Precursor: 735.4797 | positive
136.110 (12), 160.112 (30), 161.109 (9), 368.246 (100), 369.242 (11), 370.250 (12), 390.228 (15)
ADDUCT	[2M+H]+
FORMULA	C21H29N5O
SMILES	CCc1nc(C2CCN(C3CCCN(c4ccc(C)cc4)C3=O)CC2)n[nH]1
NAME	4-(5-ethyl-1H-1,2,4-triazol-3-yl)-1'-(4-methylphenyl)-[1,3'-bipiperidin]-2'-one
INSTRUMENT	Bruker timsTOF Pro 2
COLLISION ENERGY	60 eV
CCS	269.2
